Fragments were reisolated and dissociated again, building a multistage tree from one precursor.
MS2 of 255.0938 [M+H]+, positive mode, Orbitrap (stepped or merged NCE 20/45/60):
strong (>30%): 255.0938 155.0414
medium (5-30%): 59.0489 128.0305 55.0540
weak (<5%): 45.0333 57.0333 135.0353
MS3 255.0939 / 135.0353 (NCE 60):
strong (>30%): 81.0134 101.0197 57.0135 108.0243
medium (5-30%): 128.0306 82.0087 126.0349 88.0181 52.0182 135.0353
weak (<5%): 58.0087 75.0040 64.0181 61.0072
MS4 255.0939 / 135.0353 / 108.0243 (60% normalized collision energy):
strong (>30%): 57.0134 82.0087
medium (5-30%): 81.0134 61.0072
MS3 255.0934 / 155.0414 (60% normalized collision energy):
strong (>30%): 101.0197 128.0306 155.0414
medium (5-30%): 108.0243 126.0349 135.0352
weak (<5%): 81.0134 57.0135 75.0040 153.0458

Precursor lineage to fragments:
C12H13F2N2O2+, minus C5H9FO2 gives C7H4FN2+, minus CHN gives C6H3FN+
C12H13F2N2O2+, minus C5H8O2 gives C7H5F2N2+
Question: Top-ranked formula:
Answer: C12H12F2N2O2
Question: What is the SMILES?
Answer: c12cc(F)c(F)cc1ncn2C(C(=O)O)C(C)C
Question: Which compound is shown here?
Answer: 2-(5,6-difluoro-1H-1,3-benzodiazol-1-yl)-3-methylbutanoic acid
